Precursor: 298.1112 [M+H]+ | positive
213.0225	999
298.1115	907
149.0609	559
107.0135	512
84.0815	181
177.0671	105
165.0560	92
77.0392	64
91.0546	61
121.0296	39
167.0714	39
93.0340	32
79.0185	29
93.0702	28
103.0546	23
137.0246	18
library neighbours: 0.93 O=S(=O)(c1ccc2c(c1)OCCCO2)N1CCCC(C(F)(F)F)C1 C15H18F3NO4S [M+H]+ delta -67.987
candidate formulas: C12H13F2N5O2 (+0.6 ppm), C14H19NO4S (+1.5 ppm), C12H21F2NOS2 (+2.2 ppm), C11H20FNO5S (-2.4 ppm), C11H23NO4S2 (-9.9 ppm); 32 CHNOPSFCl formulas within 10 ppm
formula: C14H19NO4S
smiles: O=S(=O)(c1ccc2c(c1)OCCCO2)N1CCCCC1
instrument: Bruker timsTOF Pro 2
collision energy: stepped 20/40/60 eV
ccs: 165.5
